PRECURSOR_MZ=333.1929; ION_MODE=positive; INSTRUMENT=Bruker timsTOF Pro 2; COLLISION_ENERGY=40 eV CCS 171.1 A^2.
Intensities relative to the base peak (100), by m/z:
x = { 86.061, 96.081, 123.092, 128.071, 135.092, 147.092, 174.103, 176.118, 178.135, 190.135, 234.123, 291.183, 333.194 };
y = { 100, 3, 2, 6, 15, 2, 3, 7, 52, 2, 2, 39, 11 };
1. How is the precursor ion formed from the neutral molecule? [M+H]+
2. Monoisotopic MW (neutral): 332.1848
3. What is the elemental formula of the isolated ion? C17H25N4O3+
4. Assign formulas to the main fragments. 291.183 C15H23N4O2+; 178.135 C10H16N3+; 86.061 C4H8NO+
5. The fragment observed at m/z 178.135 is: C10H16N3+
6. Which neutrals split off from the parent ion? C2H2O (ketene) to 291.183
7. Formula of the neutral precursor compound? C17H24N4O3
8. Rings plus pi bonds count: 8
9. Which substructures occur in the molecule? amide; aniline nitrogen; pyridine; piperazine; morpholine
10. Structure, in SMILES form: CC(=O)N1CCOC(C(=O)N2CCN(c3cnccc3C)CC2)C1
